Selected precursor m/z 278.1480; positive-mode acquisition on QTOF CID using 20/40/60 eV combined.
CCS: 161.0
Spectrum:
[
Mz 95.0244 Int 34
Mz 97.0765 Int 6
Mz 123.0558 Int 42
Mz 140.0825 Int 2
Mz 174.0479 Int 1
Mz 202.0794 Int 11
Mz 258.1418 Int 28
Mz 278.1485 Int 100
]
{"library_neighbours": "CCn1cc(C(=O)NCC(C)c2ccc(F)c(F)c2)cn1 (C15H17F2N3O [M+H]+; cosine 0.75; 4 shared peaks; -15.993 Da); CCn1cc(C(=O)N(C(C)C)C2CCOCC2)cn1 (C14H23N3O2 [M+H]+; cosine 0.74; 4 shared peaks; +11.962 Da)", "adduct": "[M+H]+", "formula": "C12H18F3N3O", "fragments": "258.1418 C12H18F2N3O+; 123.0558 C6H7N2O+; 95.0244 C4H3N2O+", "rdbe": "4", "smiles": "CCn1cc(C(=O)NC(C(C)(C)C)C(F)(F)F)cn1"}
